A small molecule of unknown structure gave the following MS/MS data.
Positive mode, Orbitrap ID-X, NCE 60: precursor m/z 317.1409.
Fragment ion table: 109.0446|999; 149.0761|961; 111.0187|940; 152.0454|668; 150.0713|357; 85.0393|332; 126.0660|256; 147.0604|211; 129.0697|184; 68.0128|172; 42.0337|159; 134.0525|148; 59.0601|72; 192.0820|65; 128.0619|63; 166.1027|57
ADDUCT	[M+H]+
FORMULA	C16H17FN4O2
SMILES	COc1cc(NC(=O)N2CCc3cccc(F)c3C2C)ncn1
